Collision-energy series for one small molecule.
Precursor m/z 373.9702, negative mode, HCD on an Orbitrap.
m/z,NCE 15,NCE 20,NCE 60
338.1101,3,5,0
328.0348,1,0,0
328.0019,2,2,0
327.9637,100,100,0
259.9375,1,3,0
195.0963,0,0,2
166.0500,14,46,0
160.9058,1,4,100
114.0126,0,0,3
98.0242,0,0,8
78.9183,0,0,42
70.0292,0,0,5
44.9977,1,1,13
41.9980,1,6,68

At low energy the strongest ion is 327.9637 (C12H11BrNO3S-), but at high energy 160.9058 (C4H2BrS-) outgrows it.
1. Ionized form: [M+HCOO]-
2. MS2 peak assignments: 327.9637 C12H11BrNO3S-, 166.0500 C8H8NO3-, 160.9058 C4H2BrS-, 78.9183 Br-, 41.9980 CNO-
3. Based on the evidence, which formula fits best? C12H12BrNO3S
4. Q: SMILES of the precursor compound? CC(O)(CNC(=O)c1cc(Br)cs1)c1ccco1
